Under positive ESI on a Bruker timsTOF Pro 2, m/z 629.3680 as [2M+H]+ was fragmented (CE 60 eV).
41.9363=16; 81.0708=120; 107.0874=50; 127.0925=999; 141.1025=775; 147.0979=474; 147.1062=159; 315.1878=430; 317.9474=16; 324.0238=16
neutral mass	314.1806
formula	C16H24F2N2O2
smiles	CCC1(C(=O)N2CCCC3C(=O)NCC32)CCC(F)(F)CC1
name	(4aR,7aS)-1-(1-ethyl-4,4-difluorocyclohexanecarbonyl)-octahydro-1H-pyrrolo[3,4-b]pyridin-5-one
